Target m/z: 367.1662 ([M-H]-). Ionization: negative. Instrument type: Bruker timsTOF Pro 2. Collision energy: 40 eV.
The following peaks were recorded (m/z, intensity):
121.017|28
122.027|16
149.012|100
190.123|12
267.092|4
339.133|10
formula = C21H24N2O4
smiles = CCN(CC(=O)Nc1ccc2c(c1)OCCO2)C(=O)c1ccc(C)cc1C
name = N-(2,3-dihydro-1,4-benzodioxin-6-yl)-2-[1-(2,4-dimethylphenyl)-N-ethylformamido]acetamide
